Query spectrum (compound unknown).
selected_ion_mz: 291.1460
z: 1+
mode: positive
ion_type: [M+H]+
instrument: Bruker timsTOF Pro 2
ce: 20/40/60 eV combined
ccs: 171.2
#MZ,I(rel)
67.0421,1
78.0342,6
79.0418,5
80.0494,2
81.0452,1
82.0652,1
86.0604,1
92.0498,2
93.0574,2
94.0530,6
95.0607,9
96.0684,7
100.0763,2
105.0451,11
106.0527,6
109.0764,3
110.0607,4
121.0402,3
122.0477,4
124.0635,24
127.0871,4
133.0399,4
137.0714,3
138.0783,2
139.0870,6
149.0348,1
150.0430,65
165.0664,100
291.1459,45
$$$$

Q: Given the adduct [M+H]+, what is the neutral mass? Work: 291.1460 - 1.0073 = 290.1387 Da.
We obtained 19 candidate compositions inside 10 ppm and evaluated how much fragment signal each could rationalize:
C14H18N4O3 +2.9 ppm, 99%
C9H19ClN8O +5.8 ppm, 57%
C8H19N8O2P +6.4 ppm, 98%
Fragment-based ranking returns C14H18N4O3; error = +2.9 ppm, RDBE = 8.
Key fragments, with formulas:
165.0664 C8H9N2O2+, loss of C6H10N2O
150.0430 C7H6N2O2+, loss of C7H13N2O
139.0870 C7H11N2O+, loss of C7H8N2O2
124.0635 C6H8N2O+, loss of C8H11N2O2
106.0527 C6H6N2+, loss of C8H13N2O3
105.0451 C6H5N2+, loss of C8H14N2O3
96.0684 C5H8N2+, loss of C9H11N2O3
95.0607 C5H7N2+, loss of C9H12N2O3
94.0530 C5H6N2+, loss of C9H13N2O3
Annotated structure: 3-(5-ethyl-3-methyl-1,2-oxazol-4-yl)-1-(2-methoxy-5-methylpyridin-3-yl)urea (C14H18N4O3), CCc1onc(C)c1NC(=O)Nc1cc(C)cnc1OC
